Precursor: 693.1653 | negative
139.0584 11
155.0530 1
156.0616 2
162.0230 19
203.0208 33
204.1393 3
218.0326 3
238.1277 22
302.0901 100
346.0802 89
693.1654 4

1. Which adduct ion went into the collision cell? [2M-H]-
2. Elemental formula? C14H21NO5S2
3. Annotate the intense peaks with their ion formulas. 302.0901 C13H20NO3S2-; 203.0208 C8H11O2S2-; 162.0230 C5H8NO3S-
4. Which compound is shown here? 5-tert-butyl-4-{[(2R)-2-(hydroxymethyl)pyrrolidin-1-yl]sulfonyl}thiophene-2-carboxylic acid
5. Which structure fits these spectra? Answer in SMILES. CC(C)(C)c1sc(C(=O)O)cc1S(=O)(=O)N1CCCC1CO
6. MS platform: Bruker timsTOF Pro 2
7. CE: stepped 20/40/60 eV
8. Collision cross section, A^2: 250.7
